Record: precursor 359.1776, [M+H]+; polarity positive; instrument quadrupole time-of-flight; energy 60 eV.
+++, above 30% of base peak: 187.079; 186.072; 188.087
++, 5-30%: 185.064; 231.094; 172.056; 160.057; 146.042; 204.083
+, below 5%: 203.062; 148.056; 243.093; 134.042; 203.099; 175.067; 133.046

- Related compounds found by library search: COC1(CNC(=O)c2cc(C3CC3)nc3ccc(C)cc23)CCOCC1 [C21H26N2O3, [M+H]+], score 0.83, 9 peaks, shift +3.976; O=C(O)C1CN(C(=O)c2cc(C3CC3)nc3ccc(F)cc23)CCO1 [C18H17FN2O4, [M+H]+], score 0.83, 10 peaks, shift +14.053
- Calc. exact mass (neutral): 358.1693
- Candidate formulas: C13H23FN8OS (+1.0 ppm), C17H30ClF3S (-1.6 ppm), C20H23FN2O3 (+2.9 ppm), C16H29ClF2O4 (-5.4 ppm), C10H27FN8OS2 (-8.4 ppm); 65 CHNOPSFCl formulas within 10 ppm
- Provide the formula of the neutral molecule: C20H23FN2O3
- Product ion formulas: 187.079 C12H10FN+, 186.072 C12H9FN+, 185.064 C12H8FN+
- Name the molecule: 2-cyclopropyl-6-fluoro-N-{[4-(hydroxymethyl)oxan-4-yl]methyl}quinoline-4-carboxamide
- Deduced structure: C(NC(=O)c1cc(C2CC2)nc2ccc(F)cc12)C1(CO)CCOCC1
